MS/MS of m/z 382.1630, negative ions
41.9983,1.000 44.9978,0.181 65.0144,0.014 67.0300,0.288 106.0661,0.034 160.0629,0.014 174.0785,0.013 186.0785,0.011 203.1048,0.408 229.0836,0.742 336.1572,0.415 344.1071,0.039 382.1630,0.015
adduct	[M+HCOO]-
formula	C17H19N7O
fragments	336.1572 C17H18N7O-; 229.0836 C10H9N6O-; 203.1048 C9H11N6-; 106.0661 C7H8N-; 67.0300 C3H3N2-; 41.9983 CNO-
smiles	Cc1ccc(NC(=O)NCCNc2ccc(-n3cccn3)nn2)cc1
instrument	Orbitrap ID-X, MSn scans merged into one pseudo-MS2
collision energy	merged NCE 15/20/40/60
